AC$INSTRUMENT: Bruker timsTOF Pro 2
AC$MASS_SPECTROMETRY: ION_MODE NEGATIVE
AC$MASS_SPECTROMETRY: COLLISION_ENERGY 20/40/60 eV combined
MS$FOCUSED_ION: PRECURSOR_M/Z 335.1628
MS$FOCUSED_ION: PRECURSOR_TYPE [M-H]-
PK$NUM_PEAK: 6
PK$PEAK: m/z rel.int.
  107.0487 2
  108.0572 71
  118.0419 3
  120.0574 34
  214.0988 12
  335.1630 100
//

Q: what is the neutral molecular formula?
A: C18H20N6O
Q: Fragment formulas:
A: 214.0988 C12H12N3O-; 120.0574 C6H6N3-; 108.0572 C5H6N3-
Q: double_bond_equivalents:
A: 12
Q: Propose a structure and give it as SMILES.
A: Cc1cc(C)n(-c2ccc(C(=O)N3CCCC3c3nc[nH]n3)cc2)n1
